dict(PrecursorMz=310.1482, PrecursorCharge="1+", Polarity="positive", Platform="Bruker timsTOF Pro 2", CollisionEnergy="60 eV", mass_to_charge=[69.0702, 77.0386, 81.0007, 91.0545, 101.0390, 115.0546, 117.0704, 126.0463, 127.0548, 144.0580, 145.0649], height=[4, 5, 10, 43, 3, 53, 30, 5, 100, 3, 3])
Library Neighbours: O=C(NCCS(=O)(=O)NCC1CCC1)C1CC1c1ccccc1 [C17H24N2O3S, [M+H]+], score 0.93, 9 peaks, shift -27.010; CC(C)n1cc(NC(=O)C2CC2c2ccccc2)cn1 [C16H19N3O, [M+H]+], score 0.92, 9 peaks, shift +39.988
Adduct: [M+H]+
Formula: C16H23NO3S
Precursor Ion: C16H24NO3S+
Smiles: CC(C)(CCS(C)(=O)=O)NC(=O)C1CC1c1ccccc1
